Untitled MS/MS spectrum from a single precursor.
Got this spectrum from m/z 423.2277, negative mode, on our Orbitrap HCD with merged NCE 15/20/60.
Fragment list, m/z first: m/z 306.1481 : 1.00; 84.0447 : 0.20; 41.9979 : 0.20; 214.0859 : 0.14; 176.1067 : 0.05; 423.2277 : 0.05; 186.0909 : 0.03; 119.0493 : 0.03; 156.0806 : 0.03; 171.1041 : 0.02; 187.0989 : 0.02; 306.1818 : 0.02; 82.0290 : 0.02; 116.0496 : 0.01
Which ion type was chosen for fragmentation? [M-H]-. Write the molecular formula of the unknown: C25H32N2O4. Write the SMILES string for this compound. COC(=O)CCCNC(=O)C(Cc1ccccc1)NC(=O)c1ccc(C(C)(C)C)cc1.
